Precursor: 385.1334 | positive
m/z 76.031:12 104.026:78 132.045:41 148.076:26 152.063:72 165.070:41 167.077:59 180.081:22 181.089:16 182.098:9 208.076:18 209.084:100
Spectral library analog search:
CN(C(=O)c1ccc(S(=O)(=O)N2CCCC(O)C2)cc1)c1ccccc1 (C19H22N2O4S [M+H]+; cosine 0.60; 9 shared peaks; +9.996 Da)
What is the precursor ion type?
[M+H]+
Candidate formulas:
C19H20N4O3S (+1.3 ppm), C11H16F4N8O3 (-5.3 ppm), C21H18F2N2O3 (-6.3 ppm), C14H25ClN2O8 (-9.9 ppm); 134 CHNOPSFCl formulas within 10 ppm
Formula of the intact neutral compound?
C19H20N4O3S
Precursor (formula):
C19H21N4O3S+
Write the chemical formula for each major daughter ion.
208.076 C14H10NO+; 182.098 C13H12N+; 180.081 C13H10N+; 132.045 C8H6NO+; 76.031 C6H4+
Give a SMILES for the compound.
CN(C)S(=O)(=O)c1ccc(C(=O)Nc2cccc(Cn3ccnc3)c2)cc1
Which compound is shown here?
4-(dimethylsulfamoyl)-N-{3-[(1H-imidazol-1-yl)methyl]phenyl}benzamide
Instrument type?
Bruker timsTOF Pro 2
Collision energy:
60 eV
CCS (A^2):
182.3
